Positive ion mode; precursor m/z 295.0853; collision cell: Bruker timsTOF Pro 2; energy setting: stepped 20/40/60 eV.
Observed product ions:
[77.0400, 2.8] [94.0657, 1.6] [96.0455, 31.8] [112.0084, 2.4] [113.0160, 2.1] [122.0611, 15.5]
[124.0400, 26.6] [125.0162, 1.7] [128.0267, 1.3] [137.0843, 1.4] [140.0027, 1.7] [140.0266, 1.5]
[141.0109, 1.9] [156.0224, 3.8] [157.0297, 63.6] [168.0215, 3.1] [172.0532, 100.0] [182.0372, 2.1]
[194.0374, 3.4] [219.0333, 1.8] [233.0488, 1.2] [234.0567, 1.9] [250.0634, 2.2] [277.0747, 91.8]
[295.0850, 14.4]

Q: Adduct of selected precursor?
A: [M+H]+
Q: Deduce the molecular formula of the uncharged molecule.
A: C14H15ClN2O3
Q: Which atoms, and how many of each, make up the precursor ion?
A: C14H16ClN2O3+
Q: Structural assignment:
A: COc1cc(Cl)c(C)cc1NC(=O)Cc1cc(C)on1
